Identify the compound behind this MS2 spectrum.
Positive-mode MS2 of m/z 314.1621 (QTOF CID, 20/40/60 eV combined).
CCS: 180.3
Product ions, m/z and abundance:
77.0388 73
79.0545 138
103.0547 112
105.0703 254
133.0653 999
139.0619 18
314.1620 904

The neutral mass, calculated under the [M+H]+ assumption, is 314.1621 - 1.0073 = 313.1548 Da.
Mass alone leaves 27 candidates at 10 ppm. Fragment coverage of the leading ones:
C13H20FN5O3 -0.6 ppm, 100%
C16H19N5O2 +3.0 ppm, 100%
C11H20ClN9 +5.8 ppm, 100%
C15H23NO6 +7.3 ppm, 100%
C11H17F2N9 -8.5 ppm, 100%
Both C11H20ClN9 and C16H19N5O2 rationalize the MS/MS pattern to the same extent, and the correct formula is C16H19N5O2 (+3.0 ppm, RDBE 10).
Peak-by-peak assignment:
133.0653 C9H9O+, loss of C7H11N5O
105.0703 C8H9+, loss of C8H11N5O2
103.0547 C8H7+, loss of C8H13N5O2
79.0545 C6H7+, loss of C10H13N5O2
77.0388 C6H5+, loss of C10H15N5O2; phenyl
For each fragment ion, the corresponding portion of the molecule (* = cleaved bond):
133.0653 *C(=O)c1ccc(CC)cc1
105.0703 *c1ccc(CC)cc1
103.0547 *c1ccc(CC)cc1
79.0545 *c1ccc(*)cc1
The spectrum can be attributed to 4-ethyl-N-methyl-N-({8-oxo-5H,6H,7H,8H-[1,2,4]triazolo[4,3-a]pyrazin-3-yl}methyl)benzamide, C16H19N5O2, CCc1ccc(C(=O)N(C)Cc2nnc3n2CCNC3=O)cc1.
